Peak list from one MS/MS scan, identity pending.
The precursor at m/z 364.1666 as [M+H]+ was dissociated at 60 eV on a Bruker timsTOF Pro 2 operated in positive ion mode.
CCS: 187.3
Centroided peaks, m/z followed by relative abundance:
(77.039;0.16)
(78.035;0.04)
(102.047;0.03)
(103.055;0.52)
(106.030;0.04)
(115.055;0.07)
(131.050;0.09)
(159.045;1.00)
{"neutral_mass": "363.1583", "formula": "C21H21N3O3", "rdbe": "13", "groups": "amide; benzene ring; pyridine; piperidine; furan", "smiles": "Cc1c(C(=O)N2CCC(NC(=O)c3cccnc3)CC2)oc2ccccc12", "name": "N-[1-(3-methyl-1-benzofuran-2-carbonyl)piperidin-4-yl]pyridine-3-carboxamide"}
